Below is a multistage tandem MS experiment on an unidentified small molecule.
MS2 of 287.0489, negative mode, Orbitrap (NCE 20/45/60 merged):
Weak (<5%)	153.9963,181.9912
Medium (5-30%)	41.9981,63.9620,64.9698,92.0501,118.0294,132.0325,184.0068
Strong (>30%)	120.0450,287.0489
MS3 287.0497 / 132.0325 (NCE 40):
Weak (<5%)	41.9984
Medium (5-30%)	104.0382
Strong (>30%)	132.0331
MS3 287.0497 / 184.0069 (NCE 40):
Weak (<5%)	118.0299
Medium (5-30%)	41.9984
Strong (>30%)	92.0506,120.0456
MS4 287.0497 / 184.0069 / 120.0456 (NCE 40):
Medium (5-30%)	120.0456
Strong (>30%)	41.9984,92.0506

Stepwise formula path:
C14H11N2O3S-, minus C7H7O2S gives C7H4N2O-
C14H11N2O3S-, minus C7H5N gives C7H6NO3S-, minus O2S gives C7H6NO-
adduct: [M-H]-
formula: C14H12N2O3S
smiles: O=C1Nc2ccccc2S(=O)(=O)N1Cc1ccccc1
